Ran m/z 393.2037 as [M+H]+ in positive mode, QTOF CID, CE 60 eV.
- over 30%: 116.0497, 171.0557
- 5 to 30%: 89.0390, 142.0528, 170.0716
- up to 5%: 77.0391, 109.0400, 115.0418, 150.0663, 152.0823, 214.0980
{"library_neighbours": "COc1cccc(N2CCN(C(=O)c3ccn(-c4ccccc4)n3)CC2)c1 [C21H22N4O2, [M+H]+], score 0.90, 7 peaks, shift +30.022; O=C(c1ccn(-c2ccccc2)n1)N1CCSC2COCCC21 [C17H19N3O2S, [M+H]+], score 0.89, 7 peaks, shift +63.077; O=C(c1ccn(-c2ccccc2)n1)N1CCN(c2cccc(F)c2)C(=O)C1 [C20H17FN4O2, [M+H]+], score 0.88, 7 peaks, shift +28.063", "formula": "C21H24N6O2", "precursor_ion": "C21H25N6O2+", "smiles": "CCOc1cc(C)nc(N2CCN(C(=O)c3ccn(-c4ccccc4)n3)CC2)n1"}
